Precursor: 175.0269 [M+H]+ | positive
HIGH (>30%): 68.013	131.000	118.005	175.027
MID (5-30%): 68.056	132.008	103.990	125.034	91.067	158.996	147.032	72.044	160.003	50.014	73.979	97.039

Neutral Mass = 174.0196
Candidate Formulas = C6H7ClN2O2 (+0.1 ppm), C5H7N2O3P (+1.1 ppm)
Formula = C6H7ClN2O2
Smiles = COc1cc(Cl)nnc1OC
Name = 6-CHLORO-3,4-DIMETHOXYPYRIDAZINE
Instrument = Orbitrap ID-X
Collision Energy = NCE 45
